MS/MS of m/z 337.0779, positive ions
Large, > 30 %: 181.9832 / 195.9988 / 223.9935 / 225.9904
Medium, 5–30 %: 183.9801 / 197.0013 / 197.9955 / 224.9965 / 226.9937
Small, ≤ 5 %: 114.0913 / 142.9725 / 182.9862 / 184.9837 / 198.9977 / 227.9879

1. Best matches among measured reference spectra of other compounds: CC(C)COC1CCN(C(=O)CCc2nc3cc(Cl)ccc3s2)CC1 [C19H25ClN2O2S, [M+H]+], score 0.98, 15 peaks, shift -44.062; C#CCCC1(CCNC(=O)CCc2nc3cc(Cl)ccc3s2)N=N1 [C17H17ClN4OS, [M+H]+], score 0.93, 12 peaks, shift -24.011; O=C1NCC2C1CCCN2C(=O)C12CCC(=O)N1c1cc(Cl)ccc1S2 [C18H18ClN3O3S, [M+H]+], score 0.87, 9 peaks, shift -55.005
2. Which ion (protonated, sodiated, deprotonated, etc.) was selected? [M+H]+
3. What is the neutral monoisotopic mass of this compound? 336.0699
4. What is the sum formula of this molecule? C16H17ClN2O2S
5. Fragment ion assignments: 223.9935 C10H7ClNOS+; 195.9988 C9H7ClNS+; 181.9832 C8H5ClNS+
6. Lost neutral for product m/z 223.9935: C6H11NO
7. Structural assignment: O=C1CCC2(C(=O)NC3CCCC3)Sc3ccc(Cl)cc3N12
8. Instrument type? Bruker timsTOF Pro 2
9. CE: 40 eV
10. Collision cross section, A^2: 176.5
